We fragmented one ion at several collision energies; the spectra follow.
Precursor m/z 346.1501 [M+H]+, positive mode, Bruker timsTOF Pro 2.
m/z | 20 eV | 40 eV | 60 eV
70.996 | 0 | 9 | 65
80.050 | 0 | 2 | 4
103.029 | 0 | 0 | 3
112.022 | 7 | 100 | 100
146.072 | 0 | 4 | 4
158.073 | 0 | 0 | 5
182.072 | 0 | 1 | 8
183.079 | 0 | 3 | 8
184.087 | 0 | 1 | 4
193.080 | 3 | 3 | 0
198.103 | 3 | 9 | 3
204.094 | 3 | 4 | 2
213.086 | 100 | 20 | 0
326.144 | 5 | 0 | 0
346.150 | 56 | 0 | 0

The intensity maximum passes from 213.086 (C10H14FN2S+) at low energy to 112.022 (C5H6NS+) at high energy.
formula	C17H20FN5S
smiles	Cc1nc(CN2CC(F)CC2CN(C)c2ncccc2C#N)cs1
